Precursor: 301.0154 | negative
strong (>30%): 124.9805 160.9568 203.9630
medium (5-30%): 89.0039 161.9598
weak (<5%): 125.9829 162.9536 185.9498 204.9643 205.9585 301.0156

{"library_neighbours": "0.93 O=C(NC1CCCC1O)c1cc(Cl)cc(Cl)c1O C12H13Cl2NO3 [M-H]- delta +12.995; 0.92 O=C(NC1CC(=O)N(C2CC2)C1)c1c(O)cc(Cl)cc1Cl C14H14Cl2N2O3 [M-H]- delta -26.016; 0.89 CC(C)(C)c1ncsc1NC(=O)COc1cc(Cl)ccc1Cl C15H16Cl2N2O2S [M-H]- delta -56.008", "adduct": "[M-H]-", "formula": "C12H12Cl2N2O3", "precursor_ion": "C12H11Cl2N2O3-", "smiles": "CN1CC(NC(=O)c2cc(Cl)cc(Cl)c2O)CC1=O", "instrument": "Bruker timsTOF Pro 2", "collision_energy": "40 eV", "ccs": "167.2"}
